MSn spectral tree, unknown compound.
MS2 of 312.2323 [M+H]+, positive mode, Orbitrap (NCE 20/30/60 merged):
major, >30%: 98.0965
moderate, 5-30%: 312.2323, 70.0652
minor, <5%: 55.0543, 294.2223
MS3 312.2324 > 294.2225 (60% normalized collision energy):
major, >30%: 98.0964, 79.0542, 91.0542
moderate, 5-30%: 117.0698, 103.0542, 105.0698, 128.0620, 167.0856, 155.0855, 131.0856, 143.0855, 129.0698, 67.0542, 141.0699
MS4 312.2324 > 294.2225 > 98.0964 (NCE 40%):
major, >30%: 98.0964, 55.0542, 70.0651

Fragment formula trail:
C21H30NO+ -(H2O)-> C21H28N+ -(C15H16)-> C6H12N+
Candidate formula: C21H29NO
Known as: biperiden
In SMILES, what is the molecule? OC(CCN1CCCCC1)(c1ccccc1)C1CC2C=CC1C2
